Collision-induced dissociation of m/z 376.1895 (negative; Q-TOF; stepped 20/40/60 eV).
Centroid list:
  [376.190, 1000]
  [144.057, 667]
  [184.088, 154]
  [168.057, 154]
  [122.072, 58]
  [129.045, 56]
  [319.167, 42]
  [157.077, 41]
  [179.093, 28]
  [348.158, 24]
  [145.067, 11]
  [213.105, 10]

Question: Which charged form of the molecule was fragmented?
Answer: [M-H]-
Question: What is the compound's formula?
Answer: C20H23N7O
Question: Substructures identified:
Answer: amide, aniline nitrogen, pyridine, pyrrolidine, pyrimidine
Question: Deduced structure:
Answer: CNC(=O)c1nc(C)c(C)c(N2CCC(Nc3ccnc4cnccc34)C2)n1
